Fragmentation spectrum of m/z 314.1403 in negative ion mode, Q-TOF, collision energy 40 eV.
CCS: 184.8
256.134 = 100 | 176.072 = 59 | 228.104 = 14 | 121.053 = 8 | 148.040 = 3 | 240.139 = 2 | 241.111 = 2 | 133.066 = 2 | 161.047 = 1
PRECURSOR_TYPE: [M-H]-
MONOISOTOPIC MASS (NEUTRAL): 315.1471
Which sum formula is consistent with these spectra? C18H21NO4
Deduce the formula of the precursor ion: C18H20NO4-
Formula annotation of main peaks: 256.134 C16H18NO2-; 228.104 C14H14NO2-; 176.072 C10H10NO2-
SMILES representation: Cc1cc(OCC(=O)O)ccc1NC(=O)C1CC2C=CC1CC2
